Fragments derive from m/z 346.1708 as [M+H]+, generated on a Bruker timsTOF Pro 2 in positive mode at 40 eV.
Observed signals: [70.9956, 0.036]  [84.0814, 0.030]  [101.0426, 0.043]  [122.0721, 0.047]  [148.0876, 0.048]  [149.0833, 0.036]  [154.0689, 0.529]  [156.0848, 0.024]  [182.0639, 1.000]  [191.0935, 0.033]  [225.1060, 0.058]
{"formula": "C17H23N5OS", "groups": "amide; aniline nitrogen; piperazine; thiazole; pyrimidine", "smiles": "CCCCc1nc(C)c(C(=O)N2CCN(c3ncccn3)CC2)s1"}
